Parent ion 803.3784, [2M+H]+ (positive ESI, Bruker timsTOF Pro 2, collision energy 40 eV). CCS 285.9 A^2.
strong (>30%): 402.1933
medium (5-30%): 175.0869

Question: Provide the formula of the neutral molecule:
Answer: C23H23N5O2
Question: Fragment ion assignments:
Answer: 402.1933 C23H24N5O2+, 175.0869 C10H11N2O+
Question: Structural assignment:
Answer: O=C(NCc1cccc(NC(=O)c2ccncc2)c1)c1ccc(NCC2CC2)nc1
